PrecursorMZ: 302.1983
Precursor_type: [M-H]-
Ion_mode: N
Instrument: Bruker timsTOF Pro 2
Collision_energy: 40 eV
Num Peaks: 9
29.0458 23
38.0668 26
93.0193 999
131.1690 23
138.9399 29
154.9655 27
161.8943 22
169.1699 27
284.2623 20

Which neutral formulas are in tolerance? C16H33NS2 (+0.4 ppm), C16H25N5O (-1.1 ppm), C13H26FN5O2 (-4.9 ppm); 8 CHNOPSFCl formulas within 10 ppm. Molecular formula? C16H25N5O. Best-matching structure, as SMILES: CCC(C)(C)C1CCC(NC(=O)Cn2cnc(C#N)n2)CC1.
